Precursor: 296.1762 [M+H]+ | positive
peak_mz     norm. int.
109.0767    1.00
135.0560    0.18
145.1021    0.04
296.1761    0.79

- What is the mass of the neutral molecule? 295.1685
- Provide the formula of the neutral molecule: C18H21N3O
- Structure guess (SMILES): Cc1cnccc1NC(=O)NC1CC(C)(C)c2ccccc21
- Instrument: Bruker timsTOF Pro 2
- Energy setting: 20 eV
- CCS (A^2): 173.6
